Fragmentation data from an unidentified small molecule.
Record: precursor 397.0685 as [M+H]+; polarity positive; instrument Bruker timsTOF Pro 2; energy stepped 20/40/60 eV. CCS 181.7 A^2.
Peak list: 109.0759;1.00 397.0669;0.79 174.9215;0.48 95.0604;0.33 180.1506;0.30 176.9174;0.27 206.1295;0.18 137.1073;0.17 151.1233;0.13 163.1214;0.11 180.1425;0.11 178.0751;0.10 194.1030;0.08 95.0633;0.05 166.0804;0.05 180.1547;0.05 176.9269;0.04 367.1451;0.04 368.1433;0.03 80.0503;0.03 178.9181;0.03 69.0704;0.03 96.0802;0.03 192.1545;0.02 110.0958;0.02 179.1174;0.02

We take [M+H]+, so the intact neutral weighs 397.0685 - 1.0073 = 396.0612 Da.
Allowing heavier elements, C16H21BrN4OS fits at -1.8 ppm (RDBE 8).
Explaining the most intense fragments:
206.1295 C11H16N3O+, loss of C5H6BrNS
180.1506 C10H18N3+, loss of C6H4BrNOS
174.9215 C5H4BrS+, loss of C11H18N4O
163.1214 C10H15N2+, loss of C6H7BrN2OS
151.1233 C9H15N2+, loss of C7H7BrN2OS
137.1073 C8H13N2+, loss of C8H9BrN2OS
109.0759 C6H9N2+, loss of C10H13BrN2OS
95.0604 C5H7N2+, loss of C11H15BrN2OS
These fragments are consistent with N-[(5-bromothiophen-2-yl)methyl]-1,7,7-trimethyl-1H,4H,5H,6H,7H,8H-pyrazolo[4,3-c]azepine-5-carboxamide, C16H21BrN4OS (Cn1ncc2c1CC(C)(C)CN(C(=O)NCc1ccc(Br)s1)C2).
